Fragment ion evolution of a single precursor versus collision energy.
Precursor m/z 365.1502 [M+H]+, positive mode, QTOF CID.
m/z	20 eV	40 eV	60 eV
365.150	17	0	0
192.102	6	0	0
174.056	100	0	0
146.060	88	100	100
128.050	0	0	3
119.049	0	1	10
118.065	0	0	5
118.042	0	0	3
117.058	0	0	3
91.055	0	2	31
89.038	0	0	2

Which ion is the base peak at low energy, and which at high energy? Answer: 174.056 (C10H8NO2+) and 146.060 (C9H8NO+), respectively.
1. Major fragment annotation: 174.056 C10H8NO2+; 146.060 C9H8NO+; 119.049 C8H7O+; 91.055 C7H7+
2. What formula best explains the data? C21H20N2O4
3. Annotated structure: c1cccc2c1C(=O)N(CC(=O)N1CC(C(=O)O)C(c3ccccc3)C1)C2
